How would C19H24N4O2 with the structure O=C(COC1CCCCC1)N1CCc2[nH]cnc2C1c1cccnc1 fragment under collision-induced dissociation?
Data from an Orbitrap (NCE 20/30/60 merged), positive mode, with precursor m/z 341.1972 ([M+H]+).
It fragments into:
55.0540	92	C4H7+
76.0392	31
83.0853	26	C6H11+
130.0647	127
145.0756	21	C9H9N2+
155.0599	81	C10H7N2+
156.0677	37	C10H8N2+
157.0756	255	C10H9N2+
169.0631	30	C10H7N3+
172.0868	50	C10H10N3+
182.0710	25	C11H8N3+
183.0788	70	C11H9N3+
184.0868	999	C11H10N3+
201.1133	32	C11H13N4+
259.1190	304	C13H15N4O2+
341.1967	285	C19H25N4O2+
